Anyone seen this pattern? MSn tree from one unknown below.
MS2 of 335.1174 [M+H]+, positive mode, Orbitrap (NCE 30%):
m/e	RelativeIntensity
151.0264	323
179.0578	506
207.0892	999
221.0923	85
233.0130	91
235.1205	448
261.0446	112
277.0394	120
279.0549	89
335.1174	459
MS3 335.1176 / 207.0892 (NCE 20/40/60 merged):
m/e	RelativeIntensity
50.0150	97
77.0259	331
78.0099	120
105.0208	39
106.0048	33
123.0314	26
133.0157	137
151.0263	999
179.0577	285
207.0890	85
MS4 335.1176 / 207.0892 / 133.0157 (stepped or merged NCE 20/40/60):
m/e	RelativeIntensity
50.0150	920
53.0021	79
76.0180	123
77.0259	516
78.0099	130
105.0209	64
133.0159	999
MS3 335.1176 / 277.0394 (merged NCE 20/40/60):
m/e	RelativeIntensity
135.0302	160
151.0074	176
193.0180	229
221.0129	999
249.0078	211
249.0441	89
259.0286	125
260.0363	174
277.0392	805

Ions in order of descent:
C15H19N4O3S+, minus C4H10 gives C11H9N4O3S+
FORMULA	C15H18N4O3S
SMILES	CCOc1cc(-c2nn3cnnc3s2)cc(OCC)c1OCC
